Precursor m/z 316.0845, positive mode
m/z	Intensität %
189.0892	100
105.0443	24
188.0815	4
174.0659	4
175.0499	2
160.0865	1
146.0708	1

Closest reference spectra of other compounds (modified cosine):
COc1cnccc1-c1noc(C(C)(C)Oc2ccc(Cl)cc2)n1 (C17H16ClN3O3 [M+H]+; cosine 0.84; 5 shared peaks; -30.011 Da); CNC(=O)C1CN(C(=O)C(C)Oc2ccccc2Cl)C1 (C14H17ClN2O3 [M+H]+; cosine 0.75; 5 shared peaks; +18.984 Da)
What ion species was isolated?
[M+H]+
What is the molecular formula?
C16H14ClN3O2
Assigned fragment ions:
189.0892 C10H11N3O+; 188.0815 C10H10N3O+; 174.0659 C9H8N3O+
What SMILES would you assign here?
CC(C)(Oc1ccc(Cl)cc1)c1nc(-c2ccncc2)no1
Which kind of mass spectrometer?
Orbitrap ID-X
CE:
NCE 30%
